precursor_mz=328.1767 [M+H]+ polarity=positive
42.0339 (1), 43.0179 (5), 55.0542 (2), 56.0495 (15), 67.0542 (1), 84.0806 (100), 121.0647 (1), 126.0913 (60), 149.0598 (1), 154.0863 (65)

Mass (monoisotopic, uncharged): 327.1695. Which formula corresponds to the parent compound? C17H21N5O2. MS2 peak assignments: 154.0863 C8H12NO2+, 126.0913 C7H12NO+, 84.0806 C5H10N+. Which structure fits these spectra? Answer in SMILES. CC(=O)N1CCCCC1C(=O)NCc1cccc(-n2cncn2)c1. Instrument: Orbitrap ID-X, MSn scans merged into one pseudo-MS2. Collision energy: merged NCE 15/20/40/60.
